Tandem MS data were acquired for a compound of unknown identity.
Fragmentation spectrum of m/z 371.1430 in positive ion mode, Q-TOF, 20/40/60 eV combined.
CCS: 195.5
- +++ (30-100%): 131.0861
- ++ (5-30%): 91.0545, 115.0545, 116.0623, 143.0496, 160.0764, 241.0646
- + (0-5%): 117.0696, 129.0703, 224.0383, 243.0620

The [M+H]+ assignment implies a neutral mass of 371.1430 - 1.0073 = 370.1357 Da.
Elemental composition C20H22N2O3S (+1.6 ppm, RDBE 11), picked from 105 formulas within 10 ppm.
What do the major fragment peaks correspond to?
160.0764 C10H10NO+, loss of C10H13NO2S
131.0861 C10H11+, loss of C10H12N2O3S
116.0623 C9H8+, loss of C11H15N2O3S
115.0545 C9H7+, loss of C11H16N2O3S
91.0545 C7H7+, loss of C13H16N2O3S; benzyl/tropylium
Fragment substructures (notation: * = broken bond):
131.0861 *C1CCc2c(C)cccc21
91.0545 *c1cccc(C)c1*
Verdict: c12cccc(C)c1CCC2NC(=O)c1cc2c(c(S(N)(=O)=O)c1)CCC2 (formula C20H22N2O3S).
